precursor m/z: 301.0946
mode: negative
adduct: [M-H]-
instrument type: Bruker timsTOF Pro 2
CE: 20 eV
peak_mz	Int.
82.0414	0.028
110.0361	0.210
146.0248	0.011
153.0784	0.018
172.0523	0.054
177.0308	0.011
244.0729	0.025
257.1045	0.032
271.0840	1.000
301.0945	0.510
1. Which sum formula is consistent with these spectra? C14H14N4O4
2. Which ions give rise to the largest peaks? 271.0840 C13H11N4O3-; 257.1045 C13H13N4O2-; 110.0361 C4H4N3O-
3. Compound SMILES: O=C(c1cccc2c1OCO2)N1CCOCC1c1nc[nH]n1
